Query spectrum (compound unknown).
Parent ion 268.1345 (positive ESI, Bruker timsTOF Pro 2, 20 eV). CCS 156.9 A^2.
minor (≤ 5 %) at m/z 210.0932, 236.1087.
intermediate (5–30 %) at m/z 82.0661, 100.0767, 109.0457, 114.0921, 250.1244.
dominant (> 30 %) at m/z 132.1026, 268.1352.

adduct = [M+H]+
fragments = 250.1244 C14H17FNO2+; 236.1087 C13H15FNO2+; 132.1026 C6H14NO2+; 114.0921 C6H12NO+; 109.0457 C7H6F+; 100.0767 C5H10NO+; 82.0661 C5H8N+
formula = C14H18FNO3
smiles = COC1CC(CO)N(C(=O)Cc2ccccc2F)C1
name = 2-(2-fluorophenyl)-1-[(2S,4R)-2-(hydroxymethyl)-4-methoxypyrrolidin-1-yl]ethan-1-one
